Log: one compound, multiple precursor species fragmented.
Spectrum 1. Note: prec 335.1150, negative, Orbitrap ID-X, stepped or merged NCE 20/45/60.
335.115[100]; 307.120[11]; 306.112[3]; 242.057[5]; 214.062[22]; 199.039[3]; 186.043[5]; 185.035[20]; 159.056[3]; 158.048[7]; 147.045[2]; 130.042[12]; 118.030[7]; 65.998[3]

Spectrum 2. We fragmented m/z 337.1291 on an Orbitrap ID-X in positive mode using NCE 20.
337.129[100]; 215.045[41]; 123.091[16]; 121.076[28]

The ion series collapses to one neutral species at 336.1223 from 335.1150 as [M-H]-, 336.1218 from 337.1291 as [M+H]+.
Formula: C18H16N4O3
Fragments: from the [M-H]- precursor, 307.120 C17H15N4O2-; 214.062 C11H8N3O2-; 185.035 C10H5N2O2-; 158.048 C9H6N2O-; 118.030 C7H4NO-
Smiles: CN(Cc1ccncc1)C(=O)c1cn[nH]c1-c1ccc2c(c1)OCO2
Name: 5-(1,3-dioxaindan-5-yl)-N-methyl-N-[(pyridin-4-yl)methyl]-1H-pyrazole-4-carboxamide
